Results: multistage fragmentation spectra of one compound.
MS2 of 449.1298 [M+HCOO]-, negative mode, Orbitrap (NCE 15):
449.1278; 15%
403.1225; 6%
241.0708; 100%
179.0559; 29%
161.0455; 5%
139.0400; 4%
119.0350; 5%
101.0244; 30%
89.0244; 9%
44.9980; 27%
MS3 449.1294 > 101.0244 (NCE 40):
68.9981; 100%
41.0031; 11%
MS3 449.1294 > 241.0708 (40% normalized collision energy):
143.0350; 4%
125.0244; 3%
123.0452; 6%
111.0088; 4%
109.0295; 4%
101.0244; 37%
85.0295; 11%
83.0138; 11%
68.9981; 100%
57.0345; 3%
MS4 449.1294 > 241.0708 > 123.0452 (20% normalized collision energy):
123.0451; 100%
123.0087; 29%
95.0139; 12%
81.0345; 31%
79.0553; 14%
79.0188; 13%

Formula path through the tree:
C18H25O13- -(C14H20O10)-> C4H5O3-
C18H25O13- -(C7H12O7)-> C11H13O6- -(C4H6O4)-> C7H7O2-
1. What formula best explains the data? C17H24O11
2. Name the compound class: Prenol lipids / Terpene glycosides
3. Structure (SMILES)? COC(=O)C1=COC(OC2OC(CO)C(O)C(O)C2O)C2C(CO)=CCC12O
4. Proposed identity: Theviridoside
